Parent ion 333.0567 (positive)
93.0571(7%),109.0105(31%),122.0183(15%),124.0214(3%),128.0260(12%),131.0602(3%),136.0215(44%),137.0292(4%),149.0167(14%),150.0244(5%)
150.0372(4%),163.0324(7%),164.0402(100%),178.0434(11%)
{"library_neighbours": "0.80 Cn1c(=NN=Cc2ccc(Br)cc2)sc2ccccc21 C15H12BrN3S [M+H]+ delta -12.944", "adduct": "[M+H]+", "candidate_formulas": "C11H12N2O10 (+0.7 ppm), C8H12F3N4O5P (-1.0 ppm), C15H13ClN4OS (-1.3 ppm), C20H9FO4 (+2.8 ppm); 51 CHNOPSFCl formulas within 5 ppm", "formula": "C15H13ClN4OS", "smiles": "Cn1c(=NNC(=O)Nc2ccc(Cl)cc2)sc2ccccc21", "instrument": "Orbitrap ID-X", "collision_energy": "60% (normalized)"}
